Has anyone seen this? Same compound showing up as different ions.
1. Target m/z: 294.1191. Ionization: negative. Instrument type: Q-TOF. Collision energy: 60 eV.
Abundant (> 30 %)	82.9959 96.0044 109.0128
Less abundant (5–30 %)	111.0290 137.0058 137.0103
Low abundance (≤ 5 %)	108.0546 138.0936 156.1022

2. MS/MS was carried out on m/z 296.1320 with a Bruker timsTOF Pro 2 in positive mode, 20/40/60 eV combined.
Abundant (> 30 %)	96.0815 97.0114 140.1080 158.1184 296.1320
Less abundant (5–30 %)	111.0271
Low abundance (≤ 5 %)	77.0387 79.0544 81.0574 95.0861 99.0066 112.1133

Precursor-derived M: 295.1264 from 294.1191 as [M-H]-, 295.1247 from 296.1320 as [M+H]+.
- What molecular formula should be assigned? C15H21NO3S
- Which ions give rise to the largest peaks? from the [M+H]+ precursor, 158.1184 C8H16NO2+; 140.1080 C8H14NO+; 111.0271 C6H7S+; 97.0114 C5H5S+; 96.0815 C6H10N+
- Deduced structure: O=C(O)CCC1CCCN(C(=O)CCc2ccsc2)C1
- What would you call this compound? 3-{1-[3-(thiophen-3-yl)propanoyl]piperidin-3-yl}propanoic acid
